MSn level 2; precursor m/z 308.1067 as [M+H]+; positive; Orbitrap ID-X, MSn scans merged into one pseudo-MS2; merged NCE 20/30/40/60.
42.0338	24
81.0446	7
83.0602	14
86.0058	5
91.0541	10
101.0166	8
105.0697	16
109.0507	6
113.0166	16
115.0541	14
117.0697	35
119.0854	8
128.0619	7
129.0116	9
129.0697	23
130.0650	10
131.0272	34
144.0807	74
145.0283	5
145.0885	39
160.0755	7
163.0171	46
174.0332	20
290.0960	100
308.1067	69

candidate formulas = C14H17N3O3S (+1.2 ppm), C10H20ClF2NO5 (-1.2 ppm), C11H15F2N3O5 (+4.7 ppm); 25 CHNOPSFCl formulas within 5 ppm
formula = C14H17N3O3S
precursor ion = C14H18N3O3S+
smiles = c12ccccc1COC(CNS(=O)(=O)c1cn(C)cn1)C2
